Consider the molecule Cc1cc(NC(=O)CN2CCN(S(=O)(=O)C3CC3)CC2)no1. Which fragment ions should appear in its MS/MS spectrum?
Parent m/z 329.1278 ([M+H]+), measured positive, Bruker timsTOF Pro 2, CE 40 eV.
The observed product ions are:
S 30-100%: m/z 97.0763 203.0854
M 5-30%: m/z 99.0918 205.0823
W 0-5%: m/z 83.0604 191.0852
Collision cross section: 177.8
